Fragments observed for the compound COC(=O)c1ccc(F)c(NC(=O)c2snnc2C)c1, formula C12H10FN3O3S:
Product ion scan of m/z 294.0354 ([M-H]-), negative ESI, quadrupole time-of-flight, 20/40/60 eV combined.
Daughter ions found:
  Peak m/z  Intensity assignment
================================
   70.9958       0.24
   89.0271       0.04     C6H3N-
  117.0214       0.34    C7H3NO-
  147.0491       0.06
  172.9938       0.03
  176.0351       0.62   C9H6NO3-
  200.0351       0.10
  206.0616       0.08
  246.0231       1.00
  294.0355       0.03 C12H9FN3O3S-
Collision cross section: 164.4
